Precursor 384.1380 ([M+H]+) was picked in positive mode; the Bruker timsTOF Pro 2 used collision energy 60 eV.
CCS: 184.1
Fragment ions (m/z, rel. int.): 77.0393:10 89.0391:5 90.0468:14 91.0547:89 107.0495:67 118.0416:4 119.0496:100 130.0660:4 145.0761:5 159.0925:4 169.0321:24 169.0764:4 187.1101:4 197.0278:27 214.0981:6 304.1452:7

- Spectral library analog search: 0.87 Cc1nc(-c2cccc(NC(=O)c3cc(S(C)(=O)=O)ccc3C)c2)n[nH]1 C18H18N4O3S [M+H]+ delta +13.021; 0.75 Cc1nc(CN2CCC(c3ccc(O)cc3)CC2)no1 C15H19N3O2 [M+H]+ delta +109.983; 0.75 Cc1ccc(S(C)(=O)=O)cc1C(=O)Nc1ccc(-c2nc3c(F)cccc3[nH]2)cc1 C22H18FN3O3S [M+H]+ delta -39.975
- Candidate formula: C20H21N3O3S
- Assigned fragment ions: 197.0278 C9H9O3S+; 119.0496 C8H7O+; 91.0547 C7H7+
- Enter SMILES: Cc1cc(C)n(-c2cccc(NC(=O)c3cc(S(C)(=O)=O)ccc3C)c2)n1
